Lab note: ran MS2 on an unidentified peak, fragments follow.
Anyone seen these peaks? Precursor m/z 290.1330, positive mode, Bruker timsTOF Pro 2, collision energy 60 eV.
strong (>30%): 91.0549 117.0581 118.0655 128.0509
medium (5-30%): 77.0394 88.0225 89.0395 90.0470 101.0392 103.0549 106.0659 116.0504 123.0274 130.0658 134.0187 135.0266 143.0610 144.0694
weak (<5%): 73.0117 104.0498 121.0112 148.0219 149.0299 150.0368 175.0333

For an [M+H]+ ion, the uncharged species has mass 290.1330 - 1.0073 = 289.1257 Da.
27 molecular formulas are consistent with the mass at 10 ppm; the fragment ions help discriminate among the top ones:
C12H20FN3O2S -1.0 ppm, 88%
C15H19N3OS +2.9 ppm, 88%
C8H16FN9S +8.2 ppm, 84%
Result: C15H19N3OS (+2.9 ppm, RDBE 8). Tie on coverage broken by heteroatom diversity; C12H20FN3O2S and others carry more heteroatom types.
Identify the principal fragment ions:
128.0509 C9H6N+, loss of C6H14N2OS
118.0655 C8H8N+, loss of C7H12N2OS
117.0581 C8H7N+, loss of C7H13N2OS
116.0504 C8H6N+, loss of C7H14N2OS
103.0549 C8H7+, loss of C7H13N3OS
101.0392 C8H5+, loss of C7H15N3OS
91.0549 C7H7+, loss of C8H13N3OS; benzyl/tropylium
Which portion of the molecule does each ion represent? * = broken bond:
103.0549 *CC(*)c1ccccc1
101.0392 *CC(*)c1ccccc1
91.0549 *C(*)c1ccccc1
So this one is 4-(3-ethyl-1,2,4-thiadiazol-5-yl)-5-methyl-2-phenylmorpholine, C15H19N3OS, with SMILES CCc1nsc(N2CC(c3ccccc3)OCC2C)n1.
